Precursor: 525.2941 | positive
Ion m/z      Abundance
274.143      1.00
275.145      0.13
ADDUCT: [2M+Na]+
FORMULA: C14H21NO3
INSTRUMENT: Bruker timsTOF Pro 2
COLLISION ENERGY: 20 eV
CCS: 232.9
